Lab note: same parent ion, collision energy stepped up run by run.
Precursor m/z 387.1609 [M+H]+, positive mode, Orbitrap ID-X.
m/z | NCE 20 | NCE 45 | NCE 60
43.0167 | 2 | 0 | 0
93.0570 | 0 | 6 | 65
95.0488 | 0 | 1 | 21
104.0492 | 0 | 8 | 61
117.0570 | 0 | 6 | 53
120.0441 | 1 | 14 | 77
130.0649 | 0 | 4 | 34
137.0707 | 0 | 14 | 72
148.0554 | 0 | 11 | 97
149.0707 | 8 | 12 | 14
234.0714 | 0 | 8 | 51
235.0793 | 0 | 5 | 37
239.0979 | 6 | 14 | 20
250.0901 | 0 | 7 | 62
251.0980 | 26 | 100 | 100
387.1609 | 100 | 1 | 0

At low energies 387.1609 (C23H20FN4O+) dominates the spectrum; 251.0980 (C16H12FN2+) does so at high energies.
fragments	251.0980 C16H12FN2+, 250.0901 C16H11FN2+, 239.0979 C15H12FN2+, 235.0793 C16H10FN+, 234.0714 C16H9FN+, 149.0707 C8H9N2O+, 137.0707 C7H9N2O+, 120.0441 C7H6NO+
formula	C23H19FN4O
smiles	c1ncccc1CC(=O)NCc1cn(-c2ccccc2)nc1-c1ccc(F)cc1
